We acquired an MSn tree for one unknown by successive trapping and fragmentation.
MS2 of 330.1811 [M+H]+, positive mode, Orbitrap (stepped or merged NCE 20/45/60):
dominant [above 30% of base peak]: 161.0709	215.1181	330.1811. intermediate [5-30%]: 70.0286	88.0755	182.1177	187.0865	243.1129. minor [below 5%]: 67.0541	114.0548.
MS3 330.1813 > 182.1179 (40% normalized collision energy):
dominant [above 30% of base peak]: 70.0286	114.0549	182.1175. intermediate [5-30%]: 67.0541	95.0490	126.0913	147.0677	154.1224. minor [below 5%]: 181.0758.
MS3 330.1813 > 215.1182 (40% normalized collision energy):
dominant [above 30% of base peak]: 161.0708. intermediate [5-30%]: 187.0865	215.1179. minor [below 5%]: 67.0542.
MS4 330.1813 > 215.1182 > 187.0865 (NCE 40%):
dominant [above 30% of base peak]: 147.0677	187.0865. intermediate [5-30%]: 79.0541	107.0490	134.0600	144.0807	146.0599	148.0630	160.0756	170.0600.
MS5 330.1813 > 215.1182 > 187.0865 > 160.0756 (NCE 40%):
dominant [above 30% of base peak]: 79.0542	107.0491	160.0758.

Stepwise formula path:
C18H24N3O3+ -(C8H8N2O)-> C10H16NO2+
C18H24N3O3+ -(C5H9NO2)-> C13H15N2O+ -(C2H4)-> C11H11N2O+ -(CHN)-> C10H10NO+
{"formula": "C18H23N3O3", "smiles": "Cc1ccc2oc(N3CCC(C(=O)N4CCOCC4)CC3)nc2c1"}
